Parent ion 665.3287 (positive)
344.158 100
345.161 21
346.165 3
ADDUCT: [2M+Na]+
NEUTRAL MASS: 321.1689
FORMULA: C16H23N3O4
FRAGMENTS: 344.158 C16H23N3NaO4+
INSTRUMENT: Bruker timsTOF Pro 2
COLLISION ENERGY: stepped 20/40/60 eV
CCS: 253.0
